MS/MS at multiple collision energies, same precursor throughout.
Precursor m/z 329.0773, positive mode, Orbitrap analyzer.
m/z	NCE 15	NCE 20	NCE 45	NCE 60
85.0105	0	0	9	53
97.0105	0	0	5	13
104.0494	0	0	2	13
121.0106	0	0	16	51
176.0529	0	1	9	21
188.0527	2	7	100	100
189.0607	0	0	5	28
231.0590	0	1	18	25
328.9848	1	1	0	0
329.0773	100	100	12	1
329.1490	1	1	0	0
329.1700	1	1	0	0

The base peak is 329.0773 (C17H17N2OS2+) when the collision energy is low and 188.0527 (C11H10NS+) when it is high.
Q: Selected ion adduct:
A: [M+H]+
Q: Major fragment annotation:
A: 231.0590 C12H11N2OS+; 189.0607 C11H11NS+; 188.0527 C11H10NS+; 176.0529 C10H10NS+; 97.0105 C5H5S+; 85.0105 C4H5S+
Q: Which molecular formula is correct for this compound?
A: C17H16N2OS2
Q: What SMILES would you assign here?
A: c1(-c2nc(C)c(CNC(=O)Cc3cccs3)s2)ccccc1
